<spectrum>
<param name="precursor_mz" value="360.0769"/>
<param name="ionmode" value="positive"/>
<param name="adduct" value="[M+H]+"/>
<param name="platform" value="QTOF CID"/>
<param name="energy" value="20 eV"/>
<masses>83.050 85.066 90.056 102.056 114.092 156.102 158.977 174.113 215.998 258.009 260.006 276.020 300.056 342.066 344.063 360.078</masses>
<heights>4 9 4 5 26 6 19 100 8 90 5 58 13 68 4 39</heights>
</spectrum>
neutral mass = 359.0691
precursor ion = C16H20Cl2NO4+
neutral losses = H2O (water) to 342.066; C2H4O2 (acetic acid) to 300.056
formula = C16H19Cl2NO4
rdbe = 7
smiles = c1cc(CC(=O)N(CCC(=O)O)C2CCOCC2)cc(Cl)c1Cl
